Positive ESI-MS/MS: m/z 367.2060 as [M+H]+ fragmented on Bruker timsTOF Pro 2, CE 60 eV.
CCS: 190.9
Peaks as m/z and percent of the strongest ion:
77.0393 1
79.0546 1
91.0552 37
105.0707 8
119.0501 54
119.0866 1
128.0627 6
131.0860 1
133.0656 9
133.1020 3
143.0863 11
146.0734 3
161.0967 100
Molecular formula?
C19H30N2O3S
SMILES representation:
CC1(C)Cc2cc(CNC3CCN(CCS(C)(=O)=O)CC3)ccc2O1
